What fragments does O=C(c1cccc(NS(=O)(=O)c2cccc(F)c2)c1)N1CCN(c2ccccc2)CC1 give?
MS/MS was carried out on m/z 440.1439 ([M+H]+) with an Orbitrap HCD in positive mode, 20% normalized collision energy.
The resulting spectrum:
161.1072;7 [C10H13N2+]  278.0283;76 [C13H9FNO3S+]  321.0707;3 [C15H14FN2O3S+]  397.1021;5 [C21H18FN2O3S+]  440.1436;100 [C23H23FN3O3S+]
